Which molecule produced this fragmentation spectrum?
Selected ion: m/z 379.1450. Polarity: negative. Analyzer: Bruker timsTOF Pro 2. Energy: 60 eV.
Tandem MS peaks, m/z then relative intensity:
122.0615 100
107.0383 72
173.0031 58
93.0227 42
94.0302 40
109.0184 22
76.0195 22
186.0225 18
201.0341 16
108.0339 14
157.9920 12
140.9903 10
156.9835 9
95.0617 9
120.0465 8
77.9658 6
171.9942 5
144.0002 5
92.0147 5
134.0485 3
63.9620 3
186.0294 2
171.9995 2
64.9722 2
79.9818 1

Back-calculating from [M-H]-, 379.1450 + 1.0073 yields a neutral mass of 380.1523 Da.
Elemental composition C17H24N4O4S (+1.2 ppm, RDBE 8), picked from 103 formulas within 10 ppm.
With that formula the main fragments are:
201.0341 C7H9N2O3S-, loss of C10H14N2O
186.0225 C7H8NO3S-, loss of C10H15N3O
173.0031 C5H5N2O3S-, loss of C12H18N2O
157.9920 C5H4NO3S-, loss of C12H19N3O
122.0615 C7H8NO-, loss of C10H15N3O3S
108.0339 C5H4N2O-, loss of C12H19N2O3S
95.0617 C5H7N2-, loss of C12H16N2O4S
94.0302 C5H4NO-, loss of C12H19N3O3S
76.0195 C5H2N-, loss of C12H21N3O4S
These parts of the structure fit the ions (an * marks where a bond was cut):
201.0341 *NS(=O)(=O)c1ccc(OCC)nc1
186.0225 *S(=O)(=O)c1ccc(OCC)nc1
173.0031 *NS(=O)(=O)c1ccc(O*)nc1
157.9920 *Oc1ccc(S(*)(=O)=O)cn1
The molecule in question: 6-ethoxy-N-[(2R,3S)-2-(1-ethyl-1H-pyrazol-4-yl)oxan-3-yl]pyridine-3-sulfonamide (C17H24N4O4S), SMILES CCOc1ccc(S(=O)(=O)NC2CCCOC2c2cnn(CC)c2)cn1.
